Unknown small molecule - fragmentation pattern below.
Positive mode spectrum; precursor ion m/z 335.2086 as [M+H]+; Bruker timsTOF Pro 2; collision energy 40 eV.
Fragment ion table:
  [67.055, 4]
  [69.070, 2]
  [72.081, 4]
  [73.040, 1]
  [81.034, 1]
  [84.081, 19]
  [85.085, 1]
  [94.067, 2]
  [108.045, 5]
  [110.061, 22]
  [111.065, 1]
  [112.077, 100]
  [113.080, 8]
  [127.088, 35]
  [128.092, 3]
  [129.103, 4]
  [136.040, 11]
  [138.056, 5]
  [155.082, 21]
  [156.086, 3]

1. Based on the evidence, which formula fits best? C17H26N4O3
2. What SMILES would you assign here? NC(=O)C1CCN(C(=O)NCC(c2ccco2)N2CCCC2)CC1
